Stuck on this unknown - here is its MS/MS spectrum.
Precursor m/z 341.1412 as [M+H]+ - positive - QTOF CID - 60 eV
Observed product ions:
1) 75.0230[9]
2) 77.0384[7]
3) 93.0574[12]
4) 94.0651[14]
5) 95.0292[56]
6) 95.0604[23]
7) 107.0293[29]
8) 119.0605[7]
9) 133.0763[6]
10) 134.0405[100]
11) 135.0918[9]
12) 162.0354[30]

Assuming [M+H]+, what neutral mass results? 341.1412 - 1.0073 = 340.1339 Da.
My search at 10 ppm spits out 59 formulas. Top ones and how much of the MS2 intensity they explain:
C11H17FN10S -0.9 ppm, 100%
C18H17FN4O2 +1.1 ppm, 100%
C15H18F2N4O3 -2.3 ppm, 100%
NOTE: C18H17FN4O2 and C11H17FN10S tie on coverage -> reporting C18H17FN4O2 (+1.1 ppm, RDBE 12)
Assigned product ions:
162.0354 C9H5FNO+, loss of C9H13N3O
135.0918 C8H11N2+, loss of C10H7FN2O2
134.0405 C8H5FN+, loss of C10H13N3O2
95.0604 C5H7N2+, loss of C13H11FN2O2
95.0292 C6H4F+, loss of C12H14N4O2
94.0651 C6H8N+, loss of C12H10FN3O2
75.0230 C6H3+, loss of C12H15FN4O2
Here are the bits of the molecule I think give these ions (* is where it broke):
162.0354 *c1cc(-c2cccc(F)c2)no1
135.0918 *CCCC(*)c1cnn(C)c1
95.0604 *C(*)c1cnn(C)c1
95.0292 *c1cccc(F)c1
Confirmed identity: 3-(3-fluorophenyl)-5-[2-(1-methyl-1H-pyrazol-4-yl)pyrrolidine-1-carbonyl]-1,2-oxazole, C18H17FN4O2, c1c(F)cccc1-c1cc(C(=O)N2CCCC2c2cnn(C)c2)on1
